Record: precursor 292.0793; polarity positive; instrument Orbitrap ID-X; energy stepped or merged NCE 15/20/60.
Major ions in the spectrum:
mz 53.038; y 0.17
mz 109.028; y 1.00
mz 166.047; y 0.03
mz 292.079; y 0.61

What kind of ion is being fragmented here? [M+H]+. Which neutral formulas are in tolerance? C8H18ClNO8 (-0.2 ppm), C12H12F3NO4 (+0.6 ppm), C6H13F3N5O3P (+4.2 ppm); 22 CHNOPSFCl formulas within 5 ppm. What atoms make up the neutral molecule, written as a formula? C12H12F3NO4. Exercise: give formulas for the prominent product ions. 109.028 C6H5O2+; 53.038 C4H5+. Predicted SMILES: Cc1ccc(C(=O)N2CCC(C(=O)O)(C(F)(F)F)C2)o1.
